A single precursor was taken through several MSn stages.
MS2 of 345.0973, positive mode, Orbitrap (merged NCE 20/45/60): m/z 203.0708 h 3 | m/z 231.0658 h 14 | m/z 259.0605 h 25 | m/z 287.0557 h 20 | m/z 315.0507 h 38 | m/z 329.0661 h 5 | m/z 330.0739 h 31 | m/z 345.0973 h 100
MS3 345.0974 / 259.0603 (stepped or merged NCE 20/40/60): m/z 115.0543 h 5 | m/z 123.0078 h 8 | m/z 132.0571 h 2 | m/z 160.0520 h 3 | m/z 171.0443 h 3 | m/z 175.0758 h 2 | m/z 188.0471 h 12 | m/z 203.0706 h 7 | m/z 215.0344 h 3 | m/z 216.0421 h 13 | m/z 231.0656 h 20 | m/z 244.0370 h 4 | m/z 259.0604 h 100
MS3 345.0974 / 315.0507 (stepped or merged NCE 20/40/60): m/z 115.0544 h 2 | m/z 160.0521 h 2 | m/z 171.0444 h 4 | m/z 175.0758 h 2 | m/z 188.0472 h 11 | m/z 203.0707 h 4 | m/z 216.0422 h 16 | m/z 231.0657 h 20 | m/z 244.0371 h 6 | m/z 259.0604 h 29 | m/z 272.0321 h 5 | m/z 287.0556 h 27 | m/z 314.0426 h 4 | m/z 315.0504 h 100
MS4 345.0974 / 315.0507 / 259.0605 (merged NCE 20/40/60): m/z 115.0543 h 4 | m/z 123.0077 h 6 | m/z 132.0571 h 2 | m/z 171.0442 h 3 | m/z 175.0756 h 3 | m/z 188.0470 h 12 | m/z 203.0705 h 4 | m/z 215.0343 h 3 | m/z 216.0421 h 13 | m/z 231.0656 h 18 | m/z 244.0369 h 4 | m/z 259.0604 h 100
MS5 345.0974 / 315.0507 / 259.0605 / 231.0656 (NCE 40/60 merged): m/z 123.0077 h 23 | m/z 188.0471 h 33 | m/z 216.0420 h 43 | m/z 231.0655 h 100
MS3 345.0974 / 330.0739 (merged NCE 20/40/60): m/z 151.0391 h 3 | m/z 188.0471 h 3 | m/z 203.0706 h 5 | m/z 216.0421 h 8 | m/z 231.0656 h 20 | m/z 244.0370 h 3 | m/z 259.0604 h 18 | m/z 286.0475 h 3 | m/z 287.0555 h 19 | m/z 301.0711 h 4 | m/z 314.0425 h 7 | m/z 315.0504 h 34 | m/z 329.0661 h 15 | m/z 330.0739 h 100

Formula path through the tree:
C18H17O7+, minus C2H6 gives C16H11O7+, minus C2O2 gives C14H11O5+, minus CO gives C13H11O4+
C18H17O7+, minus CH3 gives C17H14O7+
adduct: [M+H]+
formula: C18H16O7
class: O-methylated flavonoids
np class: Shikimates and Phenylpropanoids; Flavonoids
smiles: COc1cc(O)c2c(=O)c(OC)c(-c3ccc(O)c(OC)c3)oc2c1
name: Pachypodol
reported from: Pogostemon cablin, Physalis coztomatl, Melicope viticina and 29 more
